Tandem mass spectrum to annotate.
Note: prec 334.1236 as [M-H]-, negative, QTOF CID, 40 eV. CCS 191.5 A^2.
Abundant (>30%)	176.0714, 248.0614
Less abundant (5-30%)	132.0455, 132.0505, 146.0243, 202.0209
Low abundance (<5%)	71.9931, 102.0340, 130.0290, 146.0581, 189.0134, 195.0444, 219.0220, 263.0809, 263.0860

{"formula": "C16H21N3O3S", "smiles": "CCNC(=O)Nc1nc(-c2ccc(OC)c(COCC)c2)cs1", "name": "1-{4-[3-(ethoxymethyl)-4-methoxyphenyl]-1,3-thiazol-2-yl}-3-ethylurea"}
